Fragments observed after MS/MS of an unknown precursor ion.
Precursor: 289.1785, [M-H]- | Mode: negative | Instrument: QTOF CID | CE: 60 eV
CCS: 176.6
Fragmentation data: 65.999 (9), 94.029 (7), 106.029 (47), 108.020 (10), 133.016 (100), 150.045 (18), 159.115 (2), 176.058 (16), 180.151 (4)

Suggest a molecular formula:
C14H22N6O
Write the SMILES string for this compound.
CC1CCN(CC(C)Nc2nc(=O)c3cn[nH]c3[nH]2)CC1
